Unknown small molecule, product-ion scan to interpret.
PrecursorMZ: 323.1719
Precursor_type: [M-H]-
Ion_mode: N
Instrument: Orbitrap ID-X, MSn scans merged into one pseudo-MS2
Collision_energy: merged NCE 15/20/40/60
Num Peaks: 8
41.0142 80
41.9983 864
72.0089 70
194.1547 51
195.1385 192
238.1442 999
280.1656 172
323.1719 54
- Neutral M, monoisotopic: 324.1798
- Composition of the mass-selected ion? C15H23N4O4-
- Which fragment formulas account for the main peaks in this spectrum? 280.1656 C14H22N3O3-, 195.1385 C12H19O2-, 41.9983 CNO-
- Give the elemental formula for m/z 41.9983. CNO-
- Which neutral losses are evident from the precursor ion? CHNO (isocyanic acid) to 280.1656
- Telltale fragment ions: 41.9983 = cyanate
- Proposed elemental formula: C15H24N4O4
- double_bond_equivalents: 6
- Functional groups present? amide
- Structure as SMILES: NC(=O)c1noc(C(CCCC2CCCCC2)CC(=O)NO)n1
